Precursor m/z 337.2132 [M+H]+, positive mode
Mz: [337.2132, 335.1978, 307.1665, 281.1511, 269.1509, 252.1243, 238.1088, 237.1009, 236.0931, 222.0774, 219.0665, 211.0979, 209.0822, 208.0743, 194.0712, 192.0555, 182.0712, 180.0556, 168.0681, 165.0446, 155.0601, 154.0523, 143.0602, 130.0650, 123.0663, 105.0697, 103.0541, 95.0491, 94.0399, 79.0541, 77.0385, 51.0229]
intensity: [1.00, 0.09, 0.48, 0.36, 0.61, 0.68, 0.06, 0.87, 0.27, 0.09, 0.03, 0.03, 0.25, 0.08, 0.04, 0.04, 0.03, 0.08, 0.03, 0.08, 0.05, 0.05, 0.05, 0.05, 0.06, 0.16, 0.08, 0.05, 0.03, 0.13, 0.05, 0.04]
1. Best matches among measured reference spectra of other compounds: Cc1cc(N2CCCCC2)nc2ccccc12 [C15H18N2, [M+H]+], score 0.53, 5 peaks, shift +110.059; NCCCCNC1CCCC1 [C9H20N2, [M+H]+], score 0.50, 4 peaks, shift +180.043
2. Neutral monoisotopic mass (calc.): 336.2062
3. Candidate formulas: C19H24N6 (-1.0 ppm), C11H28N8O2S (+1.0 ppm), C18H34ClFS (+1.6 ppm), C16H33O5P (-1.9 ppm), C16H25FN6O (-4.4 ppm); 12 CHNOPSFCl formulas within 5 ppm
4. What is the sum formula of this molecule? C19H24N6
5. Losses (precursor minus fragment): C5H11N (piperidine) to 252.1243
6. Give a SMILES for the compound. n1(C)ncc2c(Nc3ccc(C)cc3C)nc(N3CCCCC3)nc21
7. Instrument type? Orbitrap ID-X, MSn scans merged into one pseudo-MS2
8. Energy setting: NCE 20/40/60 merged
